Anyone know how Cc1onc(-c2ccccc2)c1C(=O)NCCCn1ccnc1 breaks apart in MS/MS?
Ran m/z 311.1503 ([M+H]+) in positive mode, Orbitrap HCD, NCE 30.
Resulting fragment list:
│ M/Z │ int │
│ 243.113 │ 999 │
│ 186.055 │ 639 │
│ 144.044 │ 161 │
│ 215.082 │ 40 │
│ 118.065 │ 33 │
│ 204.065 │ 29 │
